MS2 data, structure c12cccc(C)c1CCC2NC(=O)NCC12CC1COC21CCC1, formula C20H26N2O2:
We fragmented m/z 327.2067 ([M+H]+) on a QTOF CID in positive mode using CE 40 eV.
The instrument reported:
mass/charge  Int.
91.055  21
93.070  3
107.086  3
108.081  4
115.055  4
116.062  7
119.086  11
125.097  3
129.070  4
131.086  100
136.112  5
